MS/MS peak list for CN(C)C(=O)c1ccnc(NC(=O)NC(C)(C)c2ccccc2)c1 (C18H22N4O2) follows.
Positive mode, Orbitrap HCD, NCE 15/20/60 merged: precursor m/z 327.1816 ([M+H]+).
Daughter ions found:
91.0541	42
119.0853	31 [C9H11+]
147.0188	6 [C7H3N2O2+]
149.0709	7 [C8H9N2O+]
166.0975	8 [C8H12N3O+]
167.0817	4
192.0768	17 [C9H10N3O2+]
209.1033	100 [C9H13N4O2+]
